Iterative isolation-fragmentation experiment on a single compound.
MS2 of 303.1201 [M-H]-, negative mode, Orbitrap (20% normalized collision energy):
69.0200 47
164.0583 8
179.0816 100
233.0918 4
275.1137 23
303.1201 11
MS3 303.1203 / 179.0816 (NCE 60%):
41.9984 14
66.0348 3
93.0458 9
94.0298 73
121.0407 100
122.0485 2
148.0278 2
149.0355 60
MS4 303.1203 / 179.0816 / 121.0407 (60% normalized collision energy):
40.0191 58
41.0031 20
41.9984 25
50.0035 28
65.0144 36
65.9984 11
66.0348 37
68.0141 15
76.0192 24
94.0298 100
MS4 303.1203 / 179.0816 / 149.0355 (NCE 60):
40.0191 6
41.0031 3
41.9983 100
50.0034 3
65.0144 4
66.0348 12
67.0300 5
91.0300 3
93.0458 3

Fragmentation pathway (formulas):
C13H15N6O3-, minus C4H4N4O gives C9H11N2O2-, minus C3H6O gives C6H5N2O-
C13H15N6O3-, minus C4H4N4O gives C9H11N2O2-, minus C2H6 gives C7H5N2O2-
1. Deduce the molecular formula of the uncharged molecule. C13H16N6O3
2. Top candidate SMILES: N(C(C)=O)c1ccc(OC)c(NC(=O)CCn2cnnn2)c1
